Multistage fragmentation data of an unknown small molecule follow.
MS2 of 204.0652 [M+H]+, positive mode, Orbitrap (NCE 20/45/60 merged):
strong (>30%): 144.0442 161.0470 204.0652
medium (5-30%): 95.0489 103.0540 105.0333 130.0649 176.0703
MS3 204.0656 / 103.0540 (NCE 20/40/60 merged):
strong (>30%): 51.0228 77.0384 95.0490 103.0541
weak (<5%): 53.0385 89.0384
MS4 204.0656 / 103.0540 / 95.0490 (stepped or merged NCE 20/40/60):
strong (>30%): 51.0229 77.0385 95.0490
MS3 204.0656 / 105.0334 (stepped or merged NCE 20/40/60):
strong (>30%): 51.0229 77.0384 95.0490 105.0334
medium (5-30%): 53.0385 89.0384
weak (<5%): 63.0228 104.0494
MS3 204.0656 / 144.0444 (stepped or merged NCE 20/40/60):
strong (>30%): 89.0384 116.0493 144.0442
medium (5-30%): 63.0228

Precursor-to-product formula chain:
C11H10NO3+, minus C2H4O2 gives C9H6NO+
Assigned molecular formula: C11H9NO3
What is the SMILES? O=C(O)Cc1cc(-c2ccccc2)on1
